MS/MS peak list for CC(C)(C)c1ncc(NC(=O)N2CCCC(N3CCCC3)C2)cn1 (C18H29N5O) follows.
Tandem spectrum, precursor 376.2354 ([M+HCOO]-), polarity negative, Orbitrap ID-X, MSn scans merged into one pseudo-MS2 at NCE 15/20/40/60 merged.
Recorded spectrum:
[mass=41.9984, height=3; mass=44.9980, height=3; mass=150.1036, height=3; mass=160.0518, height=3; mass=161.0597, height=6; mass=176.0831, height=30; mass=259.1562, height=4; mass=330.2299, height=100]
